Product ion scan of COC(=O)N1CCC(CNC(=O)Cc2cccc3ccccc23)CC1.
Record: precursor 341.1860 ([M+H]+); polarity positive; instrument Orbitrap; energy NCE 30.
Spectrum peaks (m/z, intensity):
|M/Z|Abund|
|-----|-----|
|98.096|0.10|
|115.123|0.03|
|141.070|0.39|
|141.102|0.53|
|156.102|0.29|
|170.096|0.16|
|173.129|0.04|
|198.091|0.03|
|281.165|0.03|
|291.149|0.03|
|309.160|1.00|
